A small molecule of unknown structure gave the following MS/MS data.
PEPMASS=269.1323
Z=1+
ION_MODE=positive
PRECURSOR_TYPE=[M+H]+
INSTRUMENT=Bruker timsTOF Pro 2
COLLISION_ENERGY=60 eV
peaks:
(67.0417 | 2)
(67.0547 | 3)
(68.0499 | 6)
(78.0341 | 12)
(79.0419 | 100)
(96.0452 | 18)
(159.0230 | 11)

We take [M+H]+, so the intact neutral weighs 269.1323 - 1.0073 = 268.1250 Da.
At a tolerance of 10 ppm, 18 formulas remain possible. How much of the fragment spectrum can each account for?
C11H14F2N6 +0.8 ppm, 88%
C13H20N2O2S +1.8 ppm, 93%
C8H15F3N6O -3.4 ppm, 85%
C10H19ClF2N4 -6.0 ppm, 80%
C13H20N2O2S was retained as the molecular formula: +1.8 ppm, RDBE 5, best fragment agreement.
Consistent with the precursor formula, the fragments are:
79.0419 C5H5N+, loss of C8H16NO2S
78.0341 C5H4N+, loss of C8H17NO2S
68.0499 C4H6N+, loss of C9H15NO2S
67.0547 C5H7+, loss of C8H14N2O2S
Fragment-to-structure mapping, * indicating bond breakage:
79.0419 *c1cccnc1
78.0341 *c1cccnc1
67.0547 *C1CCCC1
Compound: O=S(=O)(NCCCC1CCCC1)c1cccnc1; Formula: C13H20N2O2S
